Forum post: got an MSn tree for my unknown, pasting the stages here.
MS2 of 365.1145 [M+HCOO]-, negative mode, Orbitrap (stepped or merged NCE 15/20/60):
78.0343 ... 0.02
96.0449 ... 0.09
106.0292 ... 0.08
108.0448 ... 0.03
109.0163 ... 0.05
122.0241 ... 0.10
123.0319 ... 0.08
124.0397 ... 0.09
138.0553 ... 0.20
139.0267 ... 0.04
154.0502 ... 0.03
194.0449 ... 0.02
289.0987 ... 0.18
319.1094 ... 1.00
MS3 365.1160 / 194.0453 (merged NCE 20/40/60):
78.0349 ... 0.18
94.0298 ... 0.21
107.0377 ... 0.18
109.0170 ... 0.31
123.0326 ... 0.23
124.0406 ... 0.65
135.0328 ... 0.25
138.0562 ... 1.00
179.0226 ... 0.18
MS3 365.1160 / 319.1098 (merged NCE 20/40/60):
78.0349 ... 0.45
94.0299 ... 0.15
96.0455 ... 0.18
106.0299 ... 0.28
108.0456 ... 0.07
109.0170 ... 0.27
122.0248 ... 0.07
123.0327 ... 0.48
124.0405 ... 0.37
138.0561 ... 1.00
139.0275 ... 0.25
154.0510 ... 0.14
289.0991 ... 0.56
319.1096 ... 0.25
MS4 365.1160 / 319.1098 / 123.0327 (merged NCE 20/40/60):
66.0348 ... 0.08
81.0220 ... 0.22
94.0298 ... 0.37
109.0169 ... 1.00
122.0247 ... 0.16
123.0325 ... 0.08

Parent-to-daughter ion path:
C17H18FN2O6-, minus C8H10FNO2 gives C9H8NO4-
C17H18FN2O6-, minus CH2O2 gives C16H16FN2O4-, minus C10H11FNO2 gives C6H5NO2-
- Give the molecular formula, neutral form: C16H17FN2O4
- Structure, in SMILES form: COc1cn(CC(=O)NCc2ccc(F)cc2)c(CO)cc1=O
